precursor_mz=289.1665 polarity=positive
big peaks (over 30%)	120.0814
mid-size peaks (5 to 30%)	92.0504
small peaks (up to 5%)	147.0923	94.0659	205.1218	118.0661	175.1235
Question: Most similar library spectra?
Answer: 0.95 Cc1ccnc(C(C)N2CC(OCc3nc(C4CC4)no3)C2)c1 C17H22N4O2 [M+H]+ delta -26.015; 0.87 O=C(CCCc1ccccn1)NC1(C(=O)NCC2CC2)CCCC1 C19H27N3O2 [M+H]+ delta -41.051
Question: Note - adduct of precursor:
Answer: [M+H]+
Question: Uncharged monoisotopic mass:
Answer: 288.1586
Question: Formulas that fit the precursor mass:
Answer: C10H23F3N4S (-1.1 ppm), C15H20N4O2 (+2.1 ppm), C14H24O6 (+6.7 ppm); 15 CHNOPSFCl formulas within 10 ppm
Question: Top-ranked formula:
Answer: C15H20N4O2
Question: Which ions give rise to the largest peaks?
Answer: 147.0923 C9H11N2+; 120.0814 C8H10N+; 92.0504 C6H6N+
Question: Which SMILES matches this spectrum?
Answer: CC(c1cc(C)ccn1)N1CC(OCc2nc(C)no2)C1
Question: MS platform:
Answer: Bruker timsTOF Pro 2
Question: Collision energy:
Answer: 40 eV
Question: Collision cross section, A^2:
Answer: 169.9
